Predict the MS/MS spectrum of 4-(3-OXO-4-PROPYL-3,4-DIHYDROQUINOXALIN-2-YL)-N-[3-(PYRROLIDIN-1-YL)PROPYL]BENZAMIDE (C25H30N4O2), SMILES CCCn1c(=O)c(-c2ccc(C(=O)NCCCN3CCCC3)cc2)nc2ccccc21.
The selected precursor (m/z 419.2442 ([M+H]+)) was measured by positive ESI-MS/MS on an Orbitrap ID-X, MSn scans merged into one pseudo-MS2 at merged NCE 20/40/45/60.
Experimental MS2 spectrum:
| m/z | rel. int. | ion |
|---|---|---|
| 77.0385 | 4 | C6H5+ |
| 84.0805 | 4 | C5H10N+ |
| 90.0337 | 5 | C6H4N+ |
| 112.1118 | 5 | C7H14N+ |
| 118.0286 | 3 | C7H4NO+ |
| 164.0493 | 7 |  |
| 165.0572 | 7 |  |
| 166.0650 | 9 |  |
| 191.0603 | 8 | C13H7N2+ |
| 192.0681 | 20 | C13H8N2+ |
| 193.0760 | 14 | C13H9N2+ |
| 220.0631 | 85 | C14H8N2O+ |
| 221.0709 | 45 | C14H9N2O+ |
| 249.0658 | 6 | C15H9N2O2+ |
| 263.1178 | 14 | C17H15N2O+ |
| 291.1130 | 100 | C18H15N2O2+ |
| 348.1706 | 62 | C21H22N3O2+ |
| 419.2442 | 85 | C25H31N4O2+ |
